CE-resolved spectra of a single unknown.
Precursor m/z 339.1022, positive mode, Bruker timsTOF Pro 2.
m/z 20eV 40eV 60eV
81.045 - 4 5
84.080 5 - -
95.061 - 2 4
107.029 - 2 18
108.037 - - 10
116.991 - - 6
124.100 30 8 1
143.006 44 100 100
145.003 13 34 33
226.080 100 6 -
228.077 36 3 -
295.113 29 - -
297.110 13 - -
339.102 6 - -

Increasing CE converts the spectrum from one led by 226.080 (C12H14ClFN+) to one led by 143.006 (C7H5ClF+).
adduct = [M+H]+
formula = C15H16ClFN4O2
smiles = O=C(O)c1cn(C2CCCN(Cc3ccc(Cl)c(F)c3)C2)nn1
